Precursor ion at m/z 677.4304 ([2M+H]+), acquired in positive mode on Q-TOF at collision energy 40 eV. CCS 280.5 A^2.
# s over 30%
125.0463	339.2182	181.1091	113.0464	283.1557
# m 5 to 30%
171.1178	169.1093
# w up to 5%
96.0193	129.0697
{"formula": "C20H26N4O", "fragments": "339.2182 C20H27N4O+; 283.1557 C16H19N4O+; 181.1091 C8H13N4O+; 171.1178 C13H15+; 125.0463 C4H5N4O+", "smiles": "C(C)(C)(C)n1cnc(C(=O)N2CC3(CCCC3)C2c2ccccc2)n1"}
